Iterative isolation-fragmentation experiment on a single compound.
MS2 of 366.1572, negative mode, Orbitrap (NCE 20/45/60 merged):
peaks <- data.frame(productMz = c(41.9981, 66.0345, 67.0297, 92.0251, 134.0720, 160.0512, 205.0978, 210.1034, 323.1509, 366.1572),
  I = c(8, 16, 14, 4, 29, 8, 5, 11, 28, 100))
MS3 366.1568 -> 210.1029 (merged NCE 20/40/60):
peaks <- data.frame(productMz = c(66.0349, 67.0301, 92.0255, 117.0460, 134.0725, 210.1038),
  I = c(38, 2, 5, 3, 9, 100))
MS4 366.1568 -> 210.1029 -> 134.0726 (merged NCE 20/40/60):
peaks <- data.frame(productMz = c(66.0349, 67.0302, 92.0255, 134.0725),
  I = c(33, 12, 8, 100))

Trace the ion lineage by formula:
C19H20N5O3- -(C6H8N2O3)-> C13H12N3- -(C6H4)-> C7H8N3-
Precursor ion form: [M-H]-
Assigned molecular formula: C19H21N5O3
Structure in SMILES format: Nc1nc(C2CC2)ncc1C(=O)Nc1cccc(C(=O)N2CCOCC2)c1
